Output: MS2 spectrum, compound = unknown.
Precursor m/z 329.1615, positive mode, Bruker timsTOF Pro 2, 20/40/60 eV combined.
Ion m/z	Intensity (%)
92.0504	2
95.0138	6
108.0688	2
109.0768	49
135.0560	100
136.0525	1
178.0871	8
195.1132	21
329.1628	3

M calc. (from [M+H]+): 329.1615 - 1.0073 = 328.1542 Da
How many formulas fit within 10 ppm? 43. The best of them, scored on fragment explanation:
C14H21FN4O4 -1.4 ppm, 100%
C17H20N4O3 +2.1 ppm, 100%
C15H25N2O4P -3.0 ppm, 100%
C16H25ClN2O3 -3.5 ppm, 100%
C11H21N8O2P +5.2 ppm, 100%
Rather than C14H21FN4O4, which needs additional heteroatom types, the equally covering C17H20N4O3 is selected (+2.1 ppm, RDBE 10).
Interpreting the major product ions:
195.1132 C10H15N2O2+, loss of C7H6N2O
178.0871 C10H12NO2+, loss of C7H9N3O
135.0560 C7H7N2O+, loss of C10H14N2O2
109.0768 C6H9N2+, loss of C11H12N2O3
95.0138 C5H3O2+, loss of C12H18N4O
Substructures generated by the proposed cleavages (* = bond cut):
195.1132 *NC1CCN(C(=O)c2ccco2)CC1
178.0871 *C1CCN(C(=O)c2ccco2)CC1
135.0560 *C(=O)Nc1ccncc1C
109.0768 *Nc1ccncc1C
Thus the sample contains 1-[1-(furan-2-carbonyl)piperidin-4-yl]-3-(3-methylpyridin-4-yl)urea (C17H20N4O3), drawn as c1cc(NC(=O)NC2CCN(C(=O)c3ccco3)CC2)c(C)cn1.
